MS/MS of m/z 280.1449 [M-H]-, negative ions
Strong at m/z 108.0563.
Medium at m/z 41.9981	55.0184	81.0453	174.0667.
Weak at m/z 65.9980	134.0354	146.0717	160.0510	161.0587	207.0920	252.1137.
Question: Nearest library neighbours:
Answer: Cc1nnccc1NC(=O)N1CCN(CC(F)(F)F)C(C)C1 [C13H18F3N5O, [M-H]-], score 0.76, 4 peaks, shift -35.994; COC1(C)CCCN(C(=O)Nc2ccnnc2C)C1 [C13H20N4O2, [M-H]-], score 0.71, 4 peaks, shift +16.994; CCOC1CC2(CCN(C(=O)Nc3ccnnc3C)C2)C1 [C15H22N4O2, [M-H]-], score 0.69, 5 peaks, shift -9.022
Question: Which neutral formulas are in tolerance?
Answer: C9H23N5O3S (+0.1 ppm), C7H17F2N9O (-0.8 ppm), C17H19N3O (-2.3 ppm), C12H19F4N3 (+2.4 ppm), C9H21ClFN7 (-3.3 ppm); 6 CHNOPSFCl formulas within 5 ppm
Question: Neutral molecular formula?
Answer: C17H19N3O
Question: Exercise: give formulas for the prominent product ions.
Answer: 174.0667 C9H8N3O-, 134.0354 C6H4N3O-, 108.0563 C5H6N3-, 81.0453 C4H5N2-, 41.9981 CNO-
Question: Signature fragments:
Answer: 41.9981 = cyanate
Question: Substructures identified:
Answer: amide, benzene ring, pyrimidine
Question: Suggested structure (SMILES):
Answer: Cc1ncc(NC(=O)C2(Cc3ccccc3)CCC2)cn1
Question: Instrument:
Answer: Orbitrap ID-X
Question: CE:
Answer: NCE 60%
